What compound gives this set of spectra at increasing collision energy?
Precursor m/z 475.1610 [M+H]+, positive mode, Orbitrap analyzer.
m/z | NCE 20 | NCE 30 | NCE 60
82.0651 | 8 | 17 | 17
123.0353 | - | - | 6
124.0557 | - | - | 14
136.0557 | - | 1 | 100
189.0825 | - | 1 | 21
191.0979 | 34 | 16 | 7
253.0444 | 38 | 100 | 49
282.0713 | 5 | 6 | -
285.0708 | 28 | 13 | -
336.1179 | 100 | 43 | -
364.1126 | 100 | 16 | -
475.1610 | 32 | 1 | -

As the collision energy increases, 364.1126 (C17H19FN3O3S+) gives way to 136.0557 (C8H7FN+) as the dominant ion.
Q: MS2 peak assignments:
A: 364.1126 C17H19FN3O3S+; 336.1179 C16H19FN3O2S+; 253.0444 C11H10FN2O2S+; 191.0979 C11H12FN2+; 189.0825 C11H10FN2+; 136.0557 C8H7FN+; 124.0557 C7H7FN+; 82.0651 C5H8N+
Q: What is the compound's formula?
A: C23H24F2N4O3S
Q: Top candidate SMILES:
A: Cc1nn(-c2ccc(F)cc2)c(C)c1S(=O)(=O)N1CCC(C(=O)Nc2ccccc2F)CC1
